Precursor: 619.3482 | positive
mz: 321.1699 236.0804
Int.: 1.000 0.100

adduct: [2M+Na]+
formula: C17H22N4O
fragments: 236.0804 C12H11N3NaO+
smiles: CC(NC(=O)N(C)C1CCC1)c1ccccc1-n1cccn1
instrument: Bruker timsTOF Pro 2
collision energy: stepped 20/40/60 eV
ccs: 242.4
